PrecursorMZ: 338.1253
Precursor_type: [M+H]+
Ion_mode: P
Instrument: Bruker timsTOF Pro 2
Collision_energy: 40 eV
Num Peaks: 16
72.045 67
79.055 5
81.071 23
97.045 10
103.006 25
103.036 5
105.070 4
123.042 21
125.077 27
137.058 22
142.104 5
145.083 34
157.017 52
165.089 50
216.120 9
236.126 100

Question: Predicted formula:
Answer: C14H19ClF3N3O
Question: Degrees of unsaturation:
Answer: 5
Question: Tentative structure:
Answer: O=C(CCn1cc(Cl)cn1)NC1CCCCC1CC(F)(F)F
